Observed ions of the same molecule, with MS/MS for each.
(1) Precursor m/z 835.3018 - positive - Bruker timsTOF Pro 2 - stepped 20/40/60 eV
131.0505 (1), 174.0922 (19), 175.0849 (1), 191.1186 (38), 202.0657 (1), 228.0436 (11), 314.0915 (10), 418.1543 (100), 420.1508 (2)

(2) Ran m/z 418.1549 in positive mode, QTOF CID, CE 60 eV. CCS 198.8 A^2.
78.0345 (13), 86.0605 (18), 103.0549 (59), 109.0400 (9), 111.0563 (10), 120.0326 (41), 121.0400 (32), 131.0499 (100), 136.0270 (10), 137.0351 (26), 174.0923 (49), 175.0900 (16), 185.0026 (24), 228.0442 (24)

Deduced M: 417.1473 from 835.3018 as [2M+H]+, 417.1476 from 418.1549 as [M+H]+.
Question: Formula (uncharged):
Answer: C19H23N5O4S
Question: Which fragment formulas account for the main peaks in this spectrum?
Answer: from the [2M+H]+ precursor, 418.1543 C19H24N5O4S+, 314.0915 C11H16N5O4S+, 191.1186 C11H15N2O+, 174.0922 C11H12NO+
Question: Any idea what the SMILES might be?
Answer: CN(C)S(=O)(=O)c1ccc(NC(=O)N2CCNC(=O)CC2c2ccccc2)nc1
